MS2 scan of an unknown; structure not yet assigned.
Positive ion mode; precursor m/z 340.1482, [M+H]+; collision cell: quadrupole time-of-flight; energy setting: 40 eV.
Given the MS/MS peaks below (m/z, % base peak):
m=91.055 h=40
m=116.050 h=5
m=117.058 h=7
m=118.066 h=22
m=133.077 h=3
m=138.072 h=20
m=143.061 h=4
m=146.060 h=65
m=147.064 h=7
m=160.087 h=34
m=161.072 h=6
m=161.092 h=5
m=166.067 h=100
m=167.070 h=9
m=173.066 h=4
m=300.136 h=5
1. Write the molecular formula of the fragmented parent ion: C16H20F2N3O3+
2. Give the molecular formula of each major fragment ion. 160.087 C9H10N3+, 146.060 C9H8NO+, 118.066 C8H8N+
3. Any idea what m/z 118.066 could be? C8H8N+
4. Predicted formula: C16H19F2N3O3
5. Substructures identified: aniline nitrogen, benzene ring
6. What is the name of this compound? 2-(difluoromethoxy)-6-methyl-N-{[5-(oxan-4-yl)-1,2,4-oxadiazol-3-yl]methyl}aniline
7. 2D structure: c1(NCc2noc(C3CCOCC3)n2)c(C)cccc1OC(F)F
